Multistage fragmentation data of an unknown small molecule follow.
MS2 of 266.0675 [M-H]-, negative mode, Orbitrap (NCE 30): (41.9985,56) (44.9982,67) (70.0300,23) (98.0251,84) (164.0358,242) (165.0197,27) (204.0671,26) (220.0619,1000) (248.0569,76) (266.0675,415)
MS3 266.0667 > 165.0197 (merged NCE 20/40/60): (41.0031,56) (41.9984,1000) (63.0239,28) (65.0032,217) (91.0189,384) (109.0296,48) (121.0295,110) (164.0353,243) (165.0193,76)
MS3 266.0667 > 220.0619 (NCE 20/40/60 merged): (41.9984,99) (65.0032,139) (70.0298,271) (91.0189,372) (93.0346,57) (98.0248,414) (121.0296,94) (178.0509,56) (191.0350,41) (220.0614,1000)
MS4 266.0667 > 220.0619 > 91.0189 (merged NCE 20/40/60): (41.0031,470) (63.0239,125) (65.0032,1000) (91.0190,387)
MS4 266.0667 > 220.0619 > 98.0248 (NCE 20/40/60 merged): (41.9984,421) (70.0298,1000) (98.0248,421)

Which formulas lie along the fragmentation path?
C12H12NO6- -(CH2O2)-> C11H10NO4- -(C5H7NO3)-> C6H3O-
C12H12NO6- -(CH2O2)-> C11H10NO4- -(C7H6O2)-> C4H4NO2-
What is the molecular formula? C12H13NO6. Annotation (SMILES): C(=O)(NCC(C)(O)C(=O)O)c1ccc2c(c1)OCO2.
